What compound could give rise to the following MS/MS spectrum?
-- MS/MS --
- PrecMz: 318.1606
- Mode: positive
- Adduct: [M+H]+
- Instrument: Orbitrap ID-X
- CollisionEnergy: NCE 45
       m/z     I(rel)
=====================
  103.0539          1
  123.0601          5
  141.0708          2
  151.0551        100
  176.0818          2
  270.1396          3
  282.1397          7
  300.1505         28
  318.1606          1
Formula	C17H20FN3O2
Smiles	C1(c2cc(NC(=O)c3cc(C)c(F)c(C)c3)n[nH]2)CCOCC1
